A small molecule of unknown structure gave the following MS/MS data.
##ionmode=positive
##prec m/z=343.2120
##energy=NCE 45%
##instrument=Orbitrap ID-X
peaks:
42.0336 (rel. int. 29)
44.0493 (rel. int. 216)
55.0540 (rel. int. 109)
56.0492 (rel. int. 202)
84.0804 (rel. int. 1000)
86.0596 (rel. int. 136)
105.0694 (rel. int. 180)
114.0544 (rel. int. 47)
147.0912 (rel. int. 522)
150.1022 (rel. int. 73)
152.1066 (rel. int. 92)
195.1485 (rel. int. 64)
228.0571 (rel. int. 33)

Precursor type [M+H]+; M(neutral) = 343.2120 - 1.0073 = 342.2047 Da.
How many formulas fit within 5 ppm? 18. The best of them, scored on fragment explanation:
C14H27ClN8 0.0 ppm, 86%
C12H23FN10O +2.0 ppm, 97%
C19H26N4O2 -2.5 ppm, 99%
C19H26N4O2 accounts for the largest share of fragment intensity and is selected (-2.5 ppm, RDBE 9).
Candidate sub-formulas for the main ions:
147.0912 C9H11N2+, loss of C10H16N2O2
86.0596 C4H8NO+, loss of C15H19N3O
84.0804 C5H10N+, loss of C14H17N3O2; tetrahydropyridinium (piperidine type)
56.0492 C3H6N+, loss of C16H21N3O2
44.0493 C2H6N+, loss of C17H21N3O2
Cleavage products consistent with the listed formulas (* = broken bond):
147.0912 *n1c(CC)nc2ccccc21
86.0596 *C(C)NC(C)=O
84.0804 *C1CCN(*)CC1
Confirmed: CCc1nc2ccccc2n1C1CCN(C(=O)C(C)NC(C)=O)CC1 (C19H26N4O2).
